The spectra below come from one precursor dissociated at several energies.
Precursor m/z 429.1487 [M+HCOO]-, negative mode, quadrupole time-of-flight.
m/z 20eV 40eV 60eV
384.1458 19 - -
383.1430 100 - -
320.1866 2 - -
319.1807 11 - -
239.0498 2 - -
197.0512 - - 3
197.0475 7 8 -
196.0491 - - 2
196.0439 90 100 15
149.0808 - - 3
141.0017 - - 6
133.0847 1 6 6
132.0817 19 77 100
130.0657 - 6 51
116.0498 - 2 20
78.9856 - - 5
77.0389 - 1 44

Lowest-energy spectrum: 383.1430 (C21H23N2O3S-) on top. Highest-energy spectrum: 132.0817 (C9H10N-) on top.
Q: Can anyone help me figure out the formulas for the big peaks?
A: 383.1430 C21H23N2O3S-, 319.1807 C21H23N2O-, 196.0439 C9H10NO2S-, 132.0817 C9H10N-, 130.0657 C9H8N-, 116.0498 C8H6N-, 77.0389 C6H5-
Q: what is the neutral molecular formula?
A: C21H24N2O3S
Q: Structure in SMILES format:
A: O=C(NC(Cc1ccccc1)C1CC1)N1CCS(=O)(=O)c2ccccc2C1
Q: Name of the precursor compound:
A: N-(1-cyclopropyl-2-phenylethyl)-1,1-dioxo-2,3,4,5-tetrahydro-1lambda6,4-benzothiazepine-4-carboxamide
